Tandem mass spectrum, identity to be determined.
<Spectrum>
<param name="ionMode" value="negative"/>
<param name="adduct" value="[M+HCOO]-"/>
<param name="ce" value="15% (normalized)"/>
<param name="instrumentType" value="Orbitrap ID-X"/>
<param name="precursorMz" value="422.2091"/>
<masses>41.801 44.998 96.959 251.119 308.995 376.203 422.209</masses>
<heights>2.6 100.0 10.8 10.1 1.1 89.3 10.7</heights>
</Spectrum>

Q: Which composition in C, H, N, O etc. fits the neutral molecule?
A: C23H27N3O2
Q: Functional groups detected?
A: amide, urea, benzene ring
Q: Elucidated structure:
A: O=C(Nc1ccc2c(c1)CN(C(=O)c1ccccc1)CC2)NC1CCCCC1
